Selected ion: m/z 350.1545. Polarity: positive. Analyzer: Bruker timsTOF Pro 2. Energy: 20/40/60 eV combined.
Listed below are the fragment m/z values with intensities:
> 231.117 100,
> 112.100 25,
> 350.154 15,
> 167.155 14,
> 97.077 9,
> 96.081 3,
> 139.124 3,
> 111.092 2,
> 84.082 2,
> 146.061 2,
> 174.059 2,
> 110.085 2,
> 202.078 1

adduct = [M+H]+
neutral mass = 349.1460
formula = C17H23N3O3S
groups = sulfone, tertiary amine, benzene ring, piperazine
smiles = CC(c1nc2ccccc2o1)N1CCN(C2CCS(=O)(=O)C2)CC1
